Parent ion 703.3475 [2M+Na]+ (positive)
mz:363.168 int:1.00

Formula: C20H24N2O3
Fragments: 363.168 C20H24N2NaO3+
Instrument: Bruker timsTOF Pro 2
Collision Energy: 20 eV
Ccs: 278.3
